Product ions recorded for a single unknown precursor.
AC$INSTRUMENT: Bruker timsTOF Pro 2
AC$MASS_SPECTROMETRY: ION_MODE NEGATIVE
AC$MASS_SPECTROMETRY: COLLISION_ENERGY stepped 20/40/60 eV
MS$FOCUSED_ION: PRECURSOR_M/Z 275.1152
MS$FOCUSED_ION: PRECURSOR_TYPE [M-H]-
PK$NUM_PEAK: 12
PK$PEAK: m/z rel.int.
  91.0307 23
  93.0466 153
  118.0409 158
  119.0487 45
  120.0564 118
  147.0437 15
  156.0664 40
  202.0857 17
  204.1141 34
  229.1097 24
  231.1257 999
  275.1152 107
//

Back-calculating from [M-H]-, 275.1152 + 1.0073 yields a neutral mass of 276.1225 Da.
Against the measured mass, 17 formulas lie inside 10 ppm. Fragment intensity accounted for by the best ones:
C13H16N4O3 +0.9 ppm, 100%
C10H17FN4O4 -3.3 ppm, 86%
C11H21N2O4P -5.1 ppm, 75%
C13H16N4O3 accounts for the largest share of fragment intensity and is selected (+0.9 ppm, RDBE 8).
Subformula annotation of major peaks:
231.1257 C12H15N4O-, loss of carbon dioxide (CO2)
156.0664 C7H10NO3-, loss of C6H5N3
120.0564 C6H6N3-, loss of C7H9NO3
118.0409 C6H4N3-, loss of C7H11NO3
Substructures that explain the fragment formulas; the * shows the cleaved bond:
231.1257 *C(CCCC)NC(=O)c1cnc2cccnn12
156.0664 *C(=O)NC(CCCC)C(=O)O
120.0564 *c1cnc2cccnn12
118.0409 *c1cnc2cccnn12
Our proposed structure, CCCCC(NC(=O)c1cnc2cccnn12)C(=O)O, matches the formula C13H16N4O3.
